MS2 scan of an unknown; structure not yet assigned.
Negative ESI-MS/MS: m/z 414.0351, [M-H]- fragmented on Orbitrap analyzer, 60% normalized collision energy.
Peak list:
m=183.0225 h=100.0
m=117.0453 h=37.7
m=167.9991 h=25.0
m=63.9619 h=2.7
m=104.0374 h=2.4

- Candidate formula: C16H18ClN3O4S2
- Identify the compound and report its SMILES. Clc1ccc(CS(=O)(=O)NCCN2c3ccccc3N(C)S2(=O)=O)cc1
